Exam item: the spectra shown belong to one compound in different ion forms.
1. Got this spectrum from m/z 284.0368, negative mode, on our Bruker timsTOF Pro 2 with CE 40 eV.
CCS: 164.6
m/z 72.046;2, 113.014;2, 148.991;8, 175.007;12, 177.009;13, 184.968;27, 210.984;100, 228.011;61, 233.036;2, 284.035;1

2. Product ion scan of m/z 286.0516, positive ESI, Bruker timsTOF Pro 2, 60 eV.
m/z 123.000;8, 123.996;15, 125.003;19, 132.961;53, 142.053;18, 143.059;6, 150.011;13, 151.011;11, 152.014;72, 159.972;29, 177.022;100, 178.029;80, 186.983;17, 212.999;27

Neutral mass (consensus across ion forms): 285.0441 from 284.0368 as [M-H]-; 285.0443 from 286.0516 as [M+H]+
Which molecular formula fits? C12H13Cl2N3O. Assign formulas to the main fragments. from the [M+H]+ precursor, 212.999 C9H7Cl2N2+, 186.983 C7H5Cl2N2+, 177.022 C9H6ClN2+, 142.053 C9H6N2+. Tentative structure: CC(NC(=O)CC)c1nc2cc(Cl)c(Cl)cc2[nH]1. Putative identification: N-[1-(5,6-dichloro-1H-1,3-benzodiazol-2-yl)ethyl]propanamide.
